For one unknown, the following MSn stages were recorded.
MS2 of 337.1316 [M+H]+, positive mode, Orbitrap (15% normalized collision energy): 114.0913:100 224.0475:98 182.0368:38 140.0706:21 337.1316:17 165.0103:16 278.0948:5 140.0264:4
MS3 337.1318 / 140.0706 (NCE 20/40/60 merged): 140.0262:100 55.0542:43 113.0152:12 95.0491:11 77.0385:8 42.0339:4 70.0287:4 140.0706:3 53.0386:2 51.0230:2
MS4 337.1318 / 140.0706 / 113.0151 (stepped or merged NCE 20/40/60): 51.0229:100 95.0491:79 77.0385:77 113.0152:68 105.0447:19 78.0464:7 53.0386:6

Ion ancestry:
C17H22ClN2O3+, minus C10H12ClNO gives C7H10NO2+
formula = C17H21ClN2O3
smiles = CC(=O)NC(CC(=O)N1CCOCC12CC2)c1ccc(Cl)cc1
